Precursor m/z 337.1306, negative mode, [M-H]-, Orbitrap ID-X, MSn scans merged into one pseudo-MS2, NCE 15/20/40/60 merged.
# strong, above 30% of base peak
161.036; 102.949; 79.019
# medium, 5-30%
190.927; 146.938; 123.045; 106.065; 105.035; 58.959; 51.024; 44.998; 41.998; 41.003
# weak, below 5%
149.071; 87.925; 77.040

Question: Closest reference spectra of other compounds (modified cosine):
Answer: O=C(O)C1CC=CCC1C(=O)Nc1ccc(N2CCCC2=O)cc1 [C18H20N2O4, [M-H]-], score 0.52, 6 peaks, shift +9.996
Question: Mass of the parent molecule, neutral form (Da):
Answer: 338.1379
Question: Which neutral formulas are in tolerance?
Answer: C18H18N4O3 (0.0 ppm), C15H22ClF3N2O (+1.8 ppm), C13H27ClN4S2 (+3.9 ppm); 28 CHNOPSFCl formulas within 5 ppm
Question: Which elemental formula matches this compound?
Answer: C18H18N4O3
Question: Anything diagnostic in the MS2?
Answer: 41.998 = cyanate
Question: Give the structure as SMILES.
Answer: Cc1cccc(NC(=O)NCCn2nc(-c3ccco3)ccc2=O)c1
